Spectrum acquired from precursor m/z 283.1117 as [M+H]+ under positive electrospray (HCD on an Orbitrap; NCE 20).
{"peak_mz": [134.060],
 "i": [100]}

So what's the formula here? C13H18N2O3S
Annotate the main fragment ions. 134.060 C8H8NO+
Write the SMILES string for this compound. CNc1ccccc1C(=O)N(C)C1CCS(=O)(=O)C1
